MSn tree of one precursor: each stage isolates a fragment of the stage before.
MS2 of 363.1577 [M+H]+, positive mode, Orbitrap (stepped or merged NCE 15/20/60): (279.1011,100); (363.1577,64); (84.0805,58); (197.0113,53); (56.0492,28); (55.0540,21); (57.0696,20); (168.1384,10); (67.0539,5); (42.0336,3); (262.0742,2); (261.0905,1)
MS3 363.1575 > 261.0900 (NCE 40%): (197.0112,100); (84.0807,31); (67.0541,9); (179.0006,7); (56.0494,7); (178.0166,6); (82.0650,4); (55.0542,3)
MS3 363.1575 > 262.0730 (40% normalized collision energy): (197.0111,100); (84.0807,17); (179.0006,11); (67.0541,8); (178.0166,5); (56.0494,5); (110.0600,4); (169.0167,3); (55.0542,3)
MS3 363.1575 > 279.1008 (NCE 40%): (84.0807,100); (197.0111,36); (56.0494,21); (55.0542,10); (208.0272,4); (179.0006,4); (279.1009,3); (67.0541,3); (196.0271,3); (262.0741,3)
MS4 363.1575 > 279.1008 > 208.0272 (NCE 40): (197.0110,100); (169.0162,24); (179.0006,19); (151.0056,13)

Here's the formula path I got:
C18H24ClN4O2+ -(C5H10O2)-> C13H14ClN4+
C18H24ClN4O2+ -(C5H11NO)-> C13H13ClN3O+
C18H24ClN4O2+ -(C5H8O)-> C13H16ClN4O+ -(C4H9N)-> C9H7ClN3O+
- What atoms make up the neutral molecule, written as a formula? C18H23ClN4O2
- SMILES: CC(C)CC(=O)N1CCC(NC(=O)c2cc3cc(Cl)ccn3n2)CC1
